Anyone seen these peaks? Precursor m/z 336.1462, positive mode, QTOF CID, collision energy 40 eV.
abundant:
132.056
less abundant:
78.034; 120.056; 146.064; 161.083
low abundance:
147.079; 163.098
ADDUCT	[M+H]+
FRAGMENTS	161.083 C8H9N4+, 132.056 C7H6N3+, 120.056 C6H6N3+, 78.034 C5H4N+
FORMULA	C18H17N5O2
RDBE	13
SMILES	C(#N)c1ccccc1OC(C)C(=O)N(C)Cc1nnc2ccccn12
NAME	2-(2-cyanophenoxy)-N-methyl-N-({[1,2,4]triazolo[4,3-a]pyridin-3-yl}methyl)propanamide
